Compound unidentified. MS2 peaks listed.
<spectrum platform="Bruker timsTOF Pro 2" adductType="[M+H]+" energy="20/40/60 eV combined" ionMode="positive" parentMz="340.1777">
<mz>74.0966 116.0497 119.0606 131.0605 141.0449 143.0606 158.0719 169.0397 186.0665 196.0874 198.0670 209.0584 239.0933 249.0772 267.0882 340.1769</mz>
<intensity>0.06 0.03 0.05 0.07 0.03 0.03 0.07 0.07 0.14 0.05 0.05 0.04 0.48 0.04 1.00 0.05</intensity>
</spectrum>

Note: [M+H]+ assumed; M = 340.1777 - 1.0073 = 339.1704 Da.
33 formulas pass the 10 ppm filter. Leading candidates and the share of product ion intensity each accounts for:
C15H30FNO2S2 +0.7 ppm, 73%
C10H23ClFN9O +1.8 ppm, 72%
C9H23FN9O2P +2.3 ppm, 89%
C18H21N5O2 +2.6 ppm, 98%
C18H29NOS2 +4.0 ppm, 73%
The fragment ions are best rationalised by C18H21N5O2 (delta +2.6 ppm, RDBE 11).
Diagnostic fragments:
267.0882 C14H11N4O2+, loss of C4H11N
249.0772 C14H9N4O+, loss of C4H13NO
239.0933 C13H11N4O+, loss of C5H11NO
74.0966 C4H12N+, loss of C14H10N4O2
Answer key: N-(2-methylpropyl)-3-{4-oxo-1-phenyl-1H,4H,5H-pyrazolo[3,4-d]pyrimidin-6-yl}propanamide (C18H21N5O2); SMILES CC(C)CNC(=O)CCc1nc2c(cnn2-c2ccccc2)c(=O)[nH]1
